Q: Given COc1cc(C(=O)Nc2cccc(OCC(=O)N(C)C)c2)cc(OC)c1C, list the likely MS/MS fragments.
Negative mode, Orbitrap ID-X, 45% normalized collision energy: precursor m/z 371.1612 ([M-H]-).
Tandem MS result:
41.9981 4
61.9878 4
134.0242 100
136.0524 7
227.0706 7
242.0815 2
255.0529 2
284.0923 18
